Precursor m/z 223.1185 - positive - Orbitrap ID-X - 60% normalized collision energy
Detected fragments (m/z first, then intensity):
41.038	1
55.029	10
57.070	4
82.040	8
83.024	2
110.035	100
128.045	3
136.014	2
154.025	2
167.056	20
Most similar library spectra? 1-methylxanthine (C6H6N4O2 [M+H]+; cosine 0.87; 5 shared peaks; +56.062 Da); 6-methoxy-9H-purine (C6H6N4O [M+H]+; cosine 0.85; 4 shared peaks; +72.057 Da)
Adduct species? [M+H]+
Identify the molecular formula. C10H14N4O2
Product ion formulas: 167.056 C6H7N4O2+; 57.070 C4H9+
Structural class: Purines and purine derivatives
What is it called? 3-Isobutyl-1-methylxanthine
In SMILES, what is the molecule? CC(C)Cn1c(=O)n(C)c(=O)c2[nH]cnc21
